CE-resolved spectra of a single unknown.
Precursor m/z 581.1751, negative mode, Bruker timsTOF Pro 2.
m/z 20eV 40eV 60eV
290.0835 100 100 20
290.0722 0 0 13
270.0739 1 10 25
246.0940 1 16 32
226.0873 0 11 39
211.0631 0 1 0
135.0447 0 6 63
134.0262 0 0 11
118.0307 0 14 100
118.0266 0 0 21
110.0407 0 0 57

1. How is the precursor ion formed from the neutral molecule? [2M-H]-
2. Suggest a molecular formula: C15H14FNO4
3. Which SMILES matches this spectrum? CCc1cc(C)c(C(=O)Nc2cc(C(=O)O)ccc2F)o1
